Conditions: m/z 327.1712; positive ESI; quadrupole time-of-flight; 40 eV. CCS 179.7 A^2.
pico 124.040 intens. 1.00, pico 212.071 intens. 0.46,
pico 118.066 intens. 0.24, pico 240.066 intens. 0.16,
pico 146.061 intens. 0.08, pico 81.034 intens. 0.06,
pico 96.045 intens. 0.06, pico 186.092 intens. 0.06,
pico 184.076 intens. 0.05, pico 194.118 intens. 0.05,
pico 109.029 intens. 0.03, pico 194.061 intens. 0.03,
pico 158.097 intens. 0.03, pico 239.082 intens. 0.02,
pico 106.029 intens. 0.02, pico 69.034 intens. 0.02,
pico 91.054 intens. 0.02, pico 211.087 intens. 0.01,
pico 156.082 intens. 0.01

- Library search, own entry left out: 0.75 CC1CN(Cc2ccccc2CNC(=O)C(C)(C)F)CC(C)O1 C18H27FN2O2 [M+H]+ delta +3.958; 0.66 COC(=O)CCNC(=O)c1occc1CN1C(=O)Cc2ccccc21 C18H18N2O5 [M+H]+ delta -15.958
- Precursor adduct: [M+H]+
- Which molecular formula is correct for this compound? C19H22N2O3
- Fragmentation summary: 240.066 C14H10NO3+; 212.071 C13H10NO2+; 146.061 C9H8NO+; 124.040 C6H6NO2+; 118.066 C8H8N+
- Unsaturation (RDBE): 10
- Anyone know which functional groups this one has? amide; lactam; benzene ring; furan
- Structure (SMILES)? CC(C)C(C)NC(=O)c1occc1CN1C(=O)Cc2ccccc21
- What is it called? N-(3-methylbutan-2-yl)-3-[(2-oxo-2,3-dihydro-1H-indol-1-yl)methyl]furan-2-carboxamide
